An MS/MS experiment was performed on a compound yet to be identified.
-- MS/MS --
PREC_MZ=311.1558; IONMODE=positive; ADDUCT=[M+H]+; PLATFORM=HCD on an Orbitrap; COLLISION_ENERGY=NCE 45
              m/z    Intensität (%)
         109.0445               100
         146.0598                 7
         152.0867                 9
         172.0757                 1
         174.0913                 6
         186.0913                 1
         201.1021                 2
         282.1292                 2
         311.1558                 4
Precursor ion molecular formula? C19H20FN2O+. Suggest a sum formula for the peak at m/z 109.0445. C7H6F+. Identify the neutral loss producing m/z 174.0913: C8H8FN. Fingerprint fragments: 109.0445 = fluorobenzyl. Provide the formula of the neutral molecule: C19H19FN2O. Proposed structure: Fc1ccccc1CN1CCCC(c2nc3ccccc3o2)C1.
